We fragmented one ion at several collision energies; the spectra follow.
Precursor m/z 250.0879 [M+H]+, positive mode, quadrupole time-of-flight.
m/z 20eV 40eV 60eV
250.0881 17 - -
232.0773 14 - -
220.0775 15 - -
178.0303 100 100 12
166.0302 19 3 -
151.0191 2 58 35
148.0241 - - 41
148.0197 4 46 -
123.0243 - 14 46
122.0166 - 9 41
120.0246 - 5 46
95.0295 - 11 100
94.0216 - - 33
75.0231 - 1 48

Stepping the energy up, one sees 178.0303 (C9H5FNO2+) lose its lead to 95.0295 (C6H4F+).
For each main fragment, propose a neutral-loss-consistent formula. 232.0773 C13H11FNO2+; 220.0775 C12H11FNO2+; 178.0303 C9H5FNO2+; 166.0302 C8H5FNO2+; 151.0191 C8H4FO2+; 148.0197 C8H3FNO+; 123.0243 C7H4FO+; 122.0166 C7H3FO+
What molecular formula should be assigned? C13H12FNO3
Identify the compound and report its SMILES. O=C1c2ccc(F)cc2C(=O)N1CC1CCOC1
